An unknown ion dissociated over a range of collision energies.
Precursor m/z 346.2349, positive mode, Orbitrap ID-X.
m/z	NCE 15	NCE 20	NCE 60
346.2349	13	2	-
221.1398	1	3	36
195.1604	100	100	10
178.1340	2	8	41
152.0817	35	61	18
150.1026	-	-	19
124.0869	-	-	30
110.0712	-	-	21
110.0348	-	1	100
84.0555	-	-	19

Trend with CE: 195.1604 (C10H19N4+) dominant early, 110.0348 (C4H4N3O+) dominant late.
Q: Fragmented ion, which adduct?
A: [M+H]+
Q: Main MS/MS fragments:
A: 221.1398 C11H17N4O+, 195.1604 C10H19N4+, 178.1340 C10H16N3+, 152.0817 C7H10N3O+, 150.1026 C8H12N3+, 124.0869 C6H10N3+, 110.0712 C5H8N3+, 110.0348 C4H4N3O+
Q: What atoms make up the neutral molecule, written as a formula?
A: C17H27N7O
Q: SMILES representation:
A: N(C(=O)NC1CCCN(c2cc(C)nn2C)C1)c1ccnn1CCC
